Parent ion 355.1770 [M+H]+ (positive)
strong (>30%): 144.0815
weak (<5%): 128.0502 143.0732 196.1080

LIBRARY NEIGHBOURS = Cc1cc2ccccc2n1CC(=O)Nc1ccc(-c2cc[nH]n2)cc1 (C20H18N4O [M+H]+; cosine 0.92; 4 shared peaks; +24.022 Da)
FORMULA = C19H22N4O3
PRECURSOR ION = C19H23N4O3+
FRAGMENTS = 144.0815 C10H10N+
SMILES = COC1CC(c2nnc(C)o2)N(C(=O)Cn2cc(C)c3ccccc32)C1
NAME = 1-[(2R,4S)-4-methoxy-2-(5-methyl-1,3,4-oxadiazol-2-yl)pyrrolidin-1-yl]-2-(3-methyl-1H-indol-1-yl)ethan-1-one
INSTRUMENT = Bruker timsTOF Pro 2
COLLISION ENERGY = 40 eV
CCS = 180.5
